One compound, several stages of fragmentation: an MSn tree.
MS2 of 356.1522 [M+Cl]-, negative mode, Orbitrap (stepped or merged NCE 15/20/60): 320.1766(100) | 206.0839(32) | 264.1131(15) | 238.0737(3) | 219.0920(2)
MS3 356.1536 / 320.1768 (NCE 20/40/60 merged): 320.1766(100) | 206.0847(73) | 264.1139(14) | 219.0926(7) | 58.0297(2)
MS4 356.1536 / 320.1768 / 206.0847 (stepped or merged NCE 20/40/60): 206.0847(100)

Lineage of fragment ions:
C20H23ClN3O-, minus ClH gives C20H22N3O-, minus C6H12NO gives C14H10N2-
FORMULA: C20H23N3O
SMILES: CC(C)(C)NC(=O)CCc1ccc2nc(-c3ccccc3)[nH]c2c1
